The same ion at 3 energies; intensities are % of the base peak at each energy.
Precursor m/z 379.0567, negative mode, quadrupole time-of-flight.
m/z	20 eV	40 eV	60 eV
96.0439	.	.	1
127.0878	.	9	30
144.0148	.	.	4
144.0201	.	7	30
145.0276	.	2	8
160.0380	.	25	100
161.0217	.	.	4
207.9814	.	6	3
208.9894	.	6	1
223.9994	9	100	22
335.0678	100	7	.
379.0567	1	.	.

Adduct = [M-H]-
Fragments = 335.0678 C13H14F3N2O3S-; 144.0201 C7H3F3-; 127.0878 C6H11N2O-
Formula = C14H15F3N2O5S
Smiles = CC1(CNS(=O)(=O)c2ccc(C(=O)O)c(C(F)(F)F)c2)CCC(=O)N1
